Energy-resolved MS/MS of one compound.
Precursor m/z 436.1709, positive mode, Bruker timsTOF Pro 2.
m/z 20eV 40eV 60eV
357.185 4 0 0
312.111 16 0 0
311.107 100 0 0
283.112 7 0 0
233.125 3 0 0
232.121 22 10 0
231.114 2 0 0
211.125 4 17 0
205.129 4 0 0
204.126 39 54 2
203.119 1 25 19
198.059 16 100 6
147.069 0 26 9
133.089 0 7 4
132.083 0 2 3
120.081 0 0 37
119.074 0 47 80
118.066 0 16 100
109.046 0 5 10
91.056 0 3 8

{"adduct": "[M+H]+", "fragments": "311.107 C14H19N2O4S+; 232.121 C13H16N2O2+; 211.125 C11H16FN2O+; 109.046 C7H6F+", "formula": "C21H26FN3O4S", "smiles": "CCN(CC(=O)NCc1ccc(F)cc1)C(=O)CN(c1ccccc1C)S(C)(=O)=O"}
